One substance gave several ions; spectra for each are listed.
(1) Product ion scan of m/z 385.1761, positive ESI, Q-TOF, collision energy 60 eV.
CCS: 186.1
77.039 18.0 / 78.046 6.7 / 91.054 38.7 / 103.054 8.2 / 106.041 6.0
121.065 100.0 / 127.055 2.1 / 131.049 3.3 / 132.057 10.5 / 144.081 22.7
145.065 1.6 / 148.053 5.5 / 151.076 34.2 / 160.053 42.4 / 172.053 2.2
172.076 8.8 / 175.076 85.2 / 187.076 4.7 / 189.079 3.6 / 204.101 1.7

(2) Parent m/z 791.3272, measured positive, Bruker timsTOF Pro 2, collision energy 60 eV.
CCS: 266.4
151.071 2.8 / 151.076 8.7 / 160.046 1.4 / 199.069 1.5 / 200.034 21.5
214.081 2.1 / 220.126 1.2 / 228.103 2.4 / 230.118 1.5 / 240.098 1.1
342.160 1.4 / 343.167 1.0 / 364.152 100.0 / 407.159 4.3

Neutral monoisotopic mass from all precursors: 384.1688 from 385.1761 as [M+H]+; 384.1690 from 791.3272 as [2M+Na]+.
1. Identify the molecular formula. C21H24N2O5
2. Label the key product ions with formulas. from the [M+H]+ precursor, 175.076 C11H11O2+, 160.053 C10H8O2+, 151.076 C9H11O2+, 121.065 C8H9O+, 91.054 C7H7+
3. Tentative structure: O(C)c1cc(OC)ccc1CN1C(=O)NC2CC1(C)Oc1c(OC)cccc12
